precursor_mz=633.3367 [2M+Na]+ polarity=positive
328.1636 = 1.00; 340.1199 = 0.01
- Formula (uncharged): C16H23N3O3
- Which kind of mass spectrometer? Bruker timsTOF Pro 2
- Collision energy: 40 eV
- Collision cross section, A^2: 248.9
